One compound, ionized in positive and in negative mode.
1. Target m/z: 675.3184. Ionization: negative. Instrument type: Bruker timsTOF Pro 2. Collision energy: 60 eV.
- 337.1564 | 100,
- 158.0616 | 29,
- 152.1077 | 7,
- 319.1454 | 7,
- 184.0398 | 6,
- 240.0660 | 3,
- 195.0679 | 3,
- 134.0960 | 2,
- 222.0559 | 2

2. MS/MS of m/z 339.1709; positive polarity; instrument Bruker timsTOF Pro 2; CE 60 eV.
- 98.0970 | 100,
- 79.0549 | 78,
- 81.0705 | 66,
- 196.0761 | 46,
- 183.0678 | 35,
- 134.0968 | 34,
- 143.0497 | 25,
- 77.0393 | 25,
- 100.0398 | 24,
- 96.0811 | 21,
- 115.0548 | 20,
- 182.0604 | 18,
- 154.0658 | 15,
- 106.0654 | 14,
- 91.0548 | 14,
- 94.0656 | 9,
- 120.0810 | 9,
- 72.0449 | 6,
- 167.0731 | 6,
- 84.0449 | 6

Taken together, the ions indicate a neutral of 338.1628 from 675.3184 as [2M-H]-, 338.1636 from 339.1709 as [M+H]+.
Question: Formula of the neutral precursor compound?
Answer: C20H22N2O3
Question: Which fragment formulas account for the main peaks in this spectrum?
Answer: from the [M+H]+ precursor, 196.0761 C13H10NO+; 183.0678 C12H9NO+; 143.0497 C10H7O+; 134.0968 C9H12N+; 98.0970 C6H12N+
Question: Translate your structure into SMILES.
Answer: CC(C)(C)c1cnc(CCC(=O)Nc2cccc3ccc(O)cc23)o1
